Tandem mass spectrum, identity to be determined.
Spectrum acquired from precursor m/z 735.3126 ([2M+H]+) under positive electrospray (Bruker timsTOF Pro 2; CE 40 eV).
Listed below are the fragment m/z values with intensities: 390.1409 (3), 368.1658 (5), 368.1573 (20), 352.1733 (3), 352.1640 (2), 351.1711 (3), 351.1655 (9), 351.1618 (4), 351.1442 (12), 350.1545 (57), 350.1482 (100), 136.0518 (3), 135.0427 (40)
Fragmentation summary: 350.1482 C20H20N3O3+, 135.0427 C8H7O2+. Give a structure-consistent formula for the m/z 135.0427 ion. C8H7O2+. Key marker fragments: 135.0427 = methylenedioxybenzyl or methoxybenzoyl. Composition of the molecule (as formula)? C20H21N3O4. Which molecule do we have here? N-[(1,3-dioxaindan-5-yl)methyl]-2-{[2-(2-oxopyrrolidin-1-yl)phenyl]amino}acetamide. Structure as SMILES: N(Cc1ccc2c(c1)OCO2)C(=O)CNc1ccccc1N1CCCC1=O.
